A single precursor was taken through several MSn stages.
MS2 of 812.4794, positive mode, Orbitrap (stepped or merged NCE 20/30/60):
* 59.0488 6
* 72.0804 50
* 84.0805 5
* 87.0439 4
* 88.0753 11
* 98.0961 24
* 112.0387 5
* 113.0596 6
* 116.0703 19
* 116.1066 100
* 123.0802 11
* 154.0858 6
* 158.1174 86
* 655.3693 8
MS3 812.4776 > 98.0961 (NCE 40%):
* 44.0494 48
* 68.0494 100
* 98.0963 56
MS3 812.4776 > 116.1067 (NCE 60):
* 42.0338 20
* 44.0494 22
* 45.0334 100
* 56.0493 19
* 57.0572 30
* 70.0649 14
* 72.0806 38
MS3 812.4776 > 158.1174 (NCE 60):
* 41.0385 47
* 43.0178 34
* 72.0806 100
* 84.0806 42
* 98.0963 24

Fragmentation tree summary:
C43H66N5O10+ -(C37H54N4O10)-> C6H12N+
C43H66N5O10+ -(C37H52N4O9)-> C6H14NO+
C43H66N5O10+ -(C35H50N4O8)-> C8H16NO2+
adduct	[M+H]+
formula	C43H65N5O10
class	Organic oxygen compounds > Organooxygen compounds > Carbohydrates and carbohydrate conjugates
smiles	CCC1OC(=O)C(C)C(=O)C(C)C(OC2OC(C)CC(N(C)C)C2O)C(C)(OC)CC(C)C(=O)C(C)C2N(CCCCn3cnc(-c4cccnc4)c3)C(=O)OC12C
name	Telithromycin
